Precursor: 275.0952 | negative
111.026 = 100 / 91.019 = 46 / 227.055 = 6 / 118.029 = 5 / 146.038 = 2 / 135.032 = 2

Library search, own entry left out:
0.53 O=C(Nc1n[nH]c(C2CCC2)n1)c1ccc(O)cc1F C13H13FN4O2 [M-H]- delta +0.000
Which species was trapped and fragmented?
[M-H]-
Which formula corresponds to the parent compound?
C13H13FN4O2
What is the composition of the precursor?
C13H12FN4O2-
What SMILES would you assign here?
Oc1cccc(F)c1C(=O)Nc1nnc2n1CCCC2
Instrument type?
Bruker timsTOF Pro 2
CE:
60 eV
Collision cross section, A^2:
163.9
